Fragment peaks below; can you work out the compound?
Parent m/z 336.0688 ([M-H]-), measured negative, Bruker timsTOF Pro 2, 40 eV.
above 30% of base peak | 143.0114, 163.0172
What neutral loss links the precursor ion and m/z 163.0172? C7H11NO2S
What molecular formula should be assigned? C14H15F4NO2S
Unsaturation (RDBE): 6
Which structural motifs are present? amide; alcohol; thioether; benzene ring; trifluoromethyl; aryl fluoride
Putative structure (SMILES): O=C(NCC1(O)CCSCC1)c1cccc(C(F)(F)F)c1F
Any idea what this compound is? 2-fluoro-N-[(4-hydroxythian-4-yl)methyl]-3-(trifluoromethyl)benzamide
